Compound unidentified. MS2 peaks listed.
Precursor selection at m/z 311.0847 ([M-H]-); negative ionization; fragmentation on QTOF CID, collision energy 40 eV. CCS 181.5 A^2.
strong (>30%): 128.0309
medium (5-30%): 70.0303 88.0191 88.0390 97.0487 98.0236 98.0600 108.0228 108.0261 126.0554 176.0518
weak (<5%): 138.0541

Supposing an [M-H]- ion, M works out to 311.0847 + 1.0073 = 312.0920 Da.
The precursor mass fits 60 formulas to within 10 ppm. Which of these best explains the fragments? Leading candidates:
C14H14F2N2O4 -0.6 ppm, 100%
C10H13FN8OS +0.9 ppm, 100%
C8H15F2N6O3P +2.7 ppm, 100%
C8H18FN6O2PS -4.4 ppm, 100%
Fragment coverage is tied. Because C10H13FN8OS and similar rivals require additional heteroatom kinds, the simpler C14H14F2N2O4 is chosen (-0.6 ppm; RDBE 8).
Fragments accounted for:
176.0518 C10H7FNO-, loss of C4H6FNO3
128.0309 C6H4F2N-, loss of C8H9NO4
98.0236 C4H4NO2-, loss of C10H9F2NO2
88.0390 C3H6NO2-, loss of C11H7F2NO2
88.0191 C6H2N-, loss of C8H11F2NO4
Record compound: (2S)-2-{[1-(2,4-difluorophenyl)-5-oxopyrrolidin-3-yl]formamido}propanoic acid [C14H14F2N2O4] CC(NC(=O)C1CC(=O)N(c2ccc(F)cc2F)C1)C(=O)O
